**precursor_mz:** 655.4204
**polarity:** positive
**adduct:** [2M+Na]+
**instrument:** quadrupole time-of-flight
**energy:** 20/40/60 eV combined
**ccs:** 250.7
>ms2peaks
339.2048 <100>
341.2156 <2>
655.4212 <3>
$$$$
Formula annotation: C19H28N2O2. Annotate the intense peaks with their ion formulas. 339.2048 C19H28N2NaO2+.
